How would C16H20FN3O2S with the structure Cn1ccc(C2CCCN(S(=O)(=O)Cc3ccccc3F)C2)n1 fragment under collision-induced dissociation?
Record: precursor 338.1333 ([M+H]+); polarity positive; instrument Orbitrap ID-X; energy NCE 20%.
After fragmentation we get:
strong (>30%): 109.0444 [C7H6F+] 194.0743 [C9H12N3S+] 212.0850 [C9H14N3OS+] 274.1714 338.1335 [C16H21FN3O2S+]
medium (5-30%): 164.1178 [C9H14N3+]
weak (<5%): 95.0601 [C5H7N2+] 166.1334 [C9H16N3+] 254.1649
